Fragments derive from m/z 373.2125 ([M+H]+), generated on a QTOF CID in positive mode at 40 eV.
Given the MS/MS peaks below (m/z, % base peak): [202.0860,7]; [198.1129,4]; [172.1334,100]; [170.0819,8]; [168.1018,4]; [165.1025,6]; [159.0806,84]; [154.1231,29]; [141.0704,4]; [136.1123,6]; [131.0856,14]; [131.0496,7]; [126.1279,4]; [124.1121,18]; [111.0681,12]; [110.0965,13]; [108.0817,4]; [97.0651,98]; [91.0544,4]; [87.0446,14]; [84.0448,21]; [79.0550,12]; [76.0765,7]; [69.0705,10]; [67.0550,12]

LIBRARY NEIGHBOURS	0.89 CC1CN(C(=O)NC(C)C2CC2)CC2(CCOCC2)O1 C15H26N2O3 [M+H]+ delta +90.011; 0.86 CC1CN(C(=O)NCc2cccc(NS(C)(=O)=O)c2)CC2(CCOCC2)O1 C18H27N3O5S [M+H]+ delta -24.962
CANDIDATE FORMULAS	C21H28N2O4 (+0.8 ppm), C13H33ClN6O2S (-5.9 ppm), C14H28ClF3N6 (+9.7 ppm); 55 CHNOPSFCl formulas within 10 ppm
FORMULA	C21H28N2O4
GROUPS	urea, benzene ring, morpholine, furan
SMILES	Cc1oc2ccccc2c1CCNC(=O)N1CC(C)OC2(CCOCC2)C1
